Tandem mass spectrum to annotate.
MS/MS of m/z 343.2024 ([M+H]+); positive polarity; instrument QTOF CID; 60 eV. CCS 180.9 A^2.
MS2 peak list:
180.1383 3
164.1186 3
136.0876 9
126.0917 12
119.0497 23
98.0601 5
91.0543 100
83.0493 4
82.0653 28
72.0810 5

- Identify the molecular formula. C20H26N2O3
- Structure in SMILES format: O=C(CC1CCN(C(=O)C2COc3ccccc32)CC1)N1CCCC1
- Compound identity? 2-[1-(2,3-dihydro-1-benzofuran-3-carbonyl)piperidin-4-yl]-1-(pyrrolidin-1-yl)ethan-1-one
